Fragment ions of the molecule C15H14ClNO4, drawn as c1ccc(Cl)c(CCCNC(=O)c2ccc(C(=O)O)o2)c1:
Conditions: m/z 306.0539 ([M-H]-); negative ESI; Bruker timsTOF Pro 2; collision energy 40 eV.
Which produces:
(66.0336,6)
(109.0157,29)
(110.0242,100)
(125.0159,5)
CCS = 179.2
